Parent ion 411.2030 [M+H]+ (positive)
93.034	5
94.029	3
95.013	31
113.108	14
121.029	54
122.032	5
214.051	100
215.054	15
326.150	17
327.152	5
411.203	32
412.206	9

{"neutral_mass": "410.1954", "formula": "C22H26N4O4", "precursor_ion": "C22H27N4O4+", "fragments": "326.150 C18H20N3O3+; 214.051 C12H8NO3+; 95.013 C5H3O2+", "groups": "amide; tertiary amine; benzene ring; piperazine; furan", "smiles": "CC(C(=O)NC1CC1)N1CCN(C(=O)c2ccc(NC(=O)c3ccco3)cc2)CC1", "instrument": "Bruker timsTOF Pro 2", "collision_energy": "20/40/60 eV combined", "ccs": "216.4"}
